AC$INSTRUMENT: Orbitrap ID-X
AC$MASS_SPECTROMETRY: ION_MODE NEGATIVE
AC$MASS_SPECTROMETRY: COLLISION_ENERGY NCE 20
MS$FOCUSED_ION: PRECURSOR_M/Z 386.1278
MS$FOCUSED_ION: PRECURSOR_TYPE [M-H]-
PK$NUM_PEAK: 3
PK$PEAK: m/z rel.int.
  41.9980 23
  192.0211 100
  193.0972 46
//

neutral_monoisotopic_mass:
387.1350
Identify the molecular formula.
C20H22ClN3O3
Determine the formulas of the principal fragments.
41.9980 CNO-
Neutral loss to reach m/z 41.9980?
C19H21ClN2O2
Proposed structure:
O=C(NC1CC(=O)N(c2ccc(Cl)cc2)C1)N(CCO)Cc1ccccc1
